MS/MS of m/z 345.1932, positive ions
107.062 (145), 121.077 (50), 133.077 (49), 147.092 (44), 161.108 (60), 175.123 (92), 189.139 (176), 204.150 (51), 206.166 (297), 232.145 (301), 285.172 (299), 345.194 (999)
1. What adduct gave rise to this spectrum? [M+H]+
2. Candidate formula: C18H24N4O3
3. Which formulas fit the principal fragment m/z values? 285.172 C16H21N4O+; 232.145 C13H18N3O+; 206.166 C12H20N3+; 204.150 C12H18N3+; 189.139 C12H17N2+; 175.123 C11H15N2+; 161.108 C10H13N2+; 107.062 C6H7N2+
4. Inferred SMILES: COCc1nocc1C(=O)NCCC1CCN(c2ccncc2)CC1
5. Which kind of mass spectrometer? Bruker timsTOF Pro 2
6. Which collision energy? 20/40/60 eV combined
7. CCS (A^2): 185.1
